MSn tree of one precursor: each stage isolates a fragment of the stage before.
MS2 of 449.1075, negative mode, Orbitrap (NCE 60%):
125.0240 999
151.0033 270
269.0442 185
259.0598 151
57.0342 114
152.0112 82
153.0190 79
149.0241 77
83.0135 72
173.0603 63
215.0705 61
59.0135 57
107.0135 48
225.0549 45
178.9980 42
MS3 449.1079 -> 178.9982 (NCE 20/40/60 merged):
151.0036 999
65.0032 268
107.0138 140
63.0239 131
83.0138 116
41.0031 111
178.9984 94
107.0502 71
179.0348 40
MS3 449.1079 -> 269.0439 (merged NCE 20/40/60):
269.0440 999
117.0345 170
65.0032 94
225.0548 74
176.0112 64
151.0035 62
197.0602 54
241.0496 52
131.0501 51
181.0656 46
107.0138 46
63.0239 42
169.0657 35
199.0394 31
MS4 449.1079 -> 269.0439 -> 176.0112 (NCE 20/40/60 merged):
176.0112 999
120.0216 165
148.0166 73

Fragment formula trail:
C21H21O11- -(C13H18O6)-> C8H3O5-
C21H21O11- -(C6H12O6)-> C15H9O5- -(C6H5O)-> C9H4O4-
Q: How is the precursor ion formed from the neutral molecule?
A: [M-H]-
Q: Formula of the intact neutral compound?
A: C21H22O11
Q: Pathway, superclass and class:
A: Shikimates and Phenylpropanoids / Flavonoids
Q: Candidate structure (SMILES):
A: O=C1c2c(OC3OC(CO)C(O)C(O)C3O)cc(O)cc2OC1(O)Cc1ccc(O)cc1
Q: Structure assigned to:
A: Hovetrichoside C
Q: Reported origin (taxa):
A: Hovenia trichocarpa
